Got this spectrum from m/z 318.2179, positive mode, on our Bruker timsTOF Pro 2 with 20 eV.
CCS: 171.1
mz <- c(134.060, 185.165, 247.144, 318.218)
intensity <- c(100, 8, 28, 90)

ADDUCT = [M+H]+
CANDIDATE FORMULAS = C18H27N3O2 (+0.9 ppm), C11H27N9S (-1.2 ppm), C13H27F4N3O (+5.0 ppm); 12 CHNOPSFCl formulas within 10 ppm
FORMULA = C18H27N3O2
SMILES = COC1CC(CN2CCCC2)N(C(=O)CCc2ccccn2)C1
